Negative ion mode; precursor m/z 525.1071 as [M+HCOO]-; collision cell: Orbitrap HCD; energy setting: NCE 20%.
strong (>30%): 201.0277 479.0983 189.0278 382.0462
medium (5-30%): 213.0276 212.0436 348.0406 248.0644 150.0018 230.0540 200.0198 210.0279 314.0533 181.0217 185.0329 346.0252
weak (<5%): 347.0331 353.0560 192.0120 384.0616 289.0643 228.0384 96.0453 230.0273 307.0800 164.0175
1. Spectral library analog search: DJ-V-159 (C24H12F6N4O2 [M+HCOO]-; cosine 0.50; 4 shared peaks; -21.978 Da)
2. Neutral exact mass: 480.1079
3. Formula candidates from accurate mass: C17H31Cl2O9P (+1.3 ppm), C11H24Cl2FN10O4P (+1.7 ppm), C21H19F3N4O4S (+2.1 ppm), C16H26Cl2F3N4O3P (+3.6 ppm), C13H23F2N4O11P (+4.2 ppm); 220 CHNOPSFCl formulas within 5 ppm
4. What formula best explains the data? C21H19F3N4O4S
5. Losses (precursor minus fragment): CH2O2 (formic acid from the adduct) to 479.0983
6. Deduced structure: Cc1cc(CSc2ccccc2C(=O)NCCNc2ccc(C(F)(F)F)cc2[N+](=O)[O-])on1
